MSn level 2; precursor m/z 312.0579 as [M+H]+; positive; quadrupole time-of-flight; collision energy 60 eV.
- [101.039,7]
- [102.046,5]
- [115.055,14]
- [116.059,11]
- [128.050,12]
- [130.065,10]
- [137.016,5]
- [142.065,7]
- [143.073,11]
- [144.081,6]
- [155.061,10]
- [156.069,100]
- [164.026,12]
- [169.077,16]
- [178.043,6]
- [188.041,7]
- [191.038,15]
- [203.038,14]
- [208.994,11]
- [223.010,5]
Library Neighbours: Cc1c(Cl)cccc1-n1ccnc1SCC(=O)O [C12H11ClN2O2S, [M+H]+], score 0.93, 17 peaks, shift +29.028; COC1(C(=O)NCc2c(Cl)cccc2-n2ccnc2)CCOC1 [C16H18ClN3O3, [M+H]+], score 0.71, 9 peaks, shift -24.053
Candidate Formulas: C12H19Cl2NO2S (-2.4 ppm), C13H14ClN3O2S (+3.5 ppm), C7H14F4N3O2PS (+8.3 ppm), C15H15Cl2NO2 (+8.5 ppm); 71 CHNOPSFCl formulas within 10 ppm
Formula: C13H14ClN3O2S
Precursor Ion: C13H15ClN3O2S+
Fragments: 208.994 C9H6ClN2S+, 191.038 C10H8ClN2+, 156.069 C10H8N2+
Smiles: CONC(=O)CSc1nccn1-c1cccc(Cl)c1C
